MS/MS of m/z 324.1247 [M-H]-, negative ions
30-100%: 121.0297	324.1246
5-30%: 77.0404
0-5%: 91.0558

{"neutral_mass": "325.1314", "formula": "C19H19NO4", "groups": "carboxylic acid, amide, benzene ring, morpholine", "smiles": "O=C(O)c1cccc(C(=O)N2CCOC(Cc3ccccc3)C2)c1", "instrument": "Bruker timsTOF Pro 2", "collision_energy": "20/40/60 eV combined", "ccs": "177.2"}
